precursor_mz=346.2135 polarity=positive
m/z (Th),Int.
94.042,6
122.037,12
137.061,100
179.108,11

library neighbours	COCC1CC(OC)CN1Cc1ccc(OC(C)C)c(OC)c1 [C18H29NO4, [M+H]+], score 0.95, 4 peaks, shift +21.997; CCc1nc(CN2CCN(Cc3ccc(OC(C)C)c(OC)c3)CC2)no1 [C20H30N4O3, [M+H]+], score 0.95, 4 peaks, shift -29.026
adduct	[M+H]+
neutral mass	345.2052
formula	C19H27N3O3
fragments	179.108 C11H15O2+; 137.061 C8H9O2+; 94.042 C4H4N3+
smiles	COc1cc(CNc2nnc(CC3CCCC3)o2)ccc1OC(C)C
instrument	Bruker timsTOF Pro 2
collision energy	stepped 20/40/60 eV
ccs	193.5
